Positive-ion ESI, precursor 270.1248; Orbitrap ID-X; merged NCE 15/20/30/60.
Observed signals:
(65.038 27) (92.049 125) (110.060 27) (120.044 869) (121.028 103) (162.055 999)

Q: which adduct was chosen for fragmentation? [M+H]+. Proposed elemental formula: C15H15N3O2. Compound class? Anilides. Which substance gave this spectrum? Tacedinaline. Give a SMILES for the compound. CC(=O)Nc1ccc(C(=O)Nc2ccccc2N)cc1.
